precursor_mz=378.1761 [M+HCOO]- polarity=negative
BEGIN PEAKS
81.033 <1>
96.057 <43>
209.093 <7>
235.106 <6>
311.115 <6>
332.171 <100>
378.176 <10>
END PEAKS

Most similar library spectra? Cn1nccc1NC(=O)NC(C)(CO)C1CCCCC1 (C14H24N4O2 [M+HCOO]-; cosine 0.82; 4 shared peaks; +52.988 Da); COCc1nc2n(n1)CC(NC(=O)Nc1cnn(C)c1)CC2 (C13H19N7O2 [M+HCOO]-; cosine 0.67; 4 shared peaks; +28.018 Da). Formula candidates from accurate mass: C14H22F3N5O (+0.8 ppm), C13H27ClF3N3O (-4.7 ppm), C16H31NO2S2 (-5.2 ppm), C14H28ClN5S (+7.5 ppm); 24 CHNOPSFCl formulas within 10 ppm. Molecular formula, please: C14H22F3N5O. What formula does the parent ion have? C15H23F3N5O3-. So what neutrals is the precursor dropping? CH2O2 (formic acid from the adduct) to 332.171. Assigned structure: CCc1nncn1CCNC(=O)NC1CCCC(C(F)(F)F)C1. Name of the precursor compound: 3-[2-(3-ethyl-4H-1,2,4-triazol-4-yl)ethyl]-1-[3-(trifluoromethyl)cyclohexyl]urea. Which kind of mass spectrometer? Bruker timsTOF Pro 2. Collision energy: 20 eV. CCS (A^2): 192.3.
